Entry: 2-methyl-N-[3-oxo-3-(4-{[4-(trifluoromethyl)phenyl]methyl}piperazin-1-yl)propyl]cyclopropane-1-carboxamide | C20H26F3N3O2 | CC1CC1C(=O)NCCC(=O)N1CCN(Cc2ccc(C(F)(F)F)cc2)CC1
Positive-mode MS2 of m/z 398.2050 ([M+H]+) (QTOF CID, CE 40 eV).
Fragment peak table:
s (> 30 %): 83.049 [C5H7O+]; 154.087 [C8H12NO2+]; 245.126 [C12H16F3N2+]; 299.136 [C15H18F3N2O+]
m (5–30 %): 85.076 [C4H9N2+]; 112.076 [C6H10NO+]; 159.042 [C8H6F3+]; 256.095 [C13H13F3NO+]; 316.163 [C15H21F3N3O+]
w (≤ 5 %): 202.085 [C10H11F3N+]; 269.126 [C14H16F3N2+]; 271.106 [C13H14F3N2O+]
Ion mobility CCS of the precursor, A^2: 189.3
